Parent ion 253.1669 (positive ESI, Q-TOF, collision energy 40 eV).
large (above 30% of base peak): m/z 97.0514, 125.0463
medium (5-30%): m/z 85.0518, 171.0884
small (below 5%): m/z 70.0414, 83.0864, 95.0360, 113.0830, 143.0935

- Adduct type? [M+H]+
- Elemental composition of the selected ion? C12H21N4O2+
- Elemental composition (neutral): C12H20N4O2
- Index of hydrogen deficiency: 5
- Report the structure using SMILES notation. CCOCC(=O)Nc1ncn(C2CCCCC2)n1
